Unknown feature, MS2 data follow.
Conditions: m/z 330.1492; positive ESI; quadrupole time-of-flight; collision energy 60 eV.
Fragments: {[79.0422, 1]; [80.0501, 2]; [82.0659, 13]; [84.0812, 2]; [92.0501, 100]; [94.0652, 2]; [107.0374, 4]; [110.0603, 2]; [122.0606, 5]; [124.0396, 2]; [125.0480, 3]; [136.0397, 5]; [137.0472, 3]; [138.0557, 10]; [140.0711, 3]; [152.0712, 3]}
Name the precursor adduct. [M+H]+
Chemical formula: C14H23N3O4S
Output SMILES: CCNS(=O)(=O)C1CCN(Cc2nccc(OC)c2OC)C1
